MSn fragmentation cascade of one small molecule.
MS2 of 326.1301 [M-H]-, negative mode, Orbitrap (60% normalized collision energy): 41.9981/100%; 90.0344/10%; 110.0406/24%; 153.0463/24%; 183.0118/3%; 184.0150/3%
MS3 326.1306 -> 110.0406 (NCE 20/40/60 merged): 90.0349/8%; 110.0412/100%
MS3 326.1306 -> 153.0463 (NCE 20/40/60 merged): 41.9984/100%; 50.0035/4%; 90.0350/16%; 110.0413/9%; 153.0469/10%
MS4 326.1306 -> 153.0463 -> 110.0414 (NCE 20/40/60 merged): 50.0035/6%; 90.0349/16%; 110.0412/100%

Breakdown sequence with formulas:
C18H17FN3O2- -(C12H12N2O2)-> C6H5FN-
1. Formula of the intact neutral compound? C18H18FN3O2
2. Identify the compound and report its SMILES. O=C(Nc1ccc(F)c(C(N)=O)c1)NC1(Cc2ccccc2)CC1
